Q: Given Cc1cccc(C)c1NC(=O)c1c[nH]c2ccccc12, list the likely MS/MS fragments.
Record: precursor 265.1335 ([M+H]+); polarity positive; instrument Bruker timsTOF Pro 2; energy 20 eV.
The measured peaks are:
265.134 100
148.076 2
144.045 53
122.097 54
118.066 12
107.073 3
